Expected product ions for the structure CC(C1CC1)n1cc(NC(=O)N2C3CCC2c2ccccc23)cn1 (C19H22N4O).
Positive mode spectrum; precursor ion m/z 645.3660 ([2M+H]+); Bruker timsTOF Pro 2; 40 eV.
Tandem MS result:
strong (>30%): 255.1248 323.1880
medium (5-30%): 69.0685 84.0582 110.0371 127.0620 129.0724 146.0969 178.0989 195.1234
weak (<5%): 152.1201 153.0768
CCS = 252.8
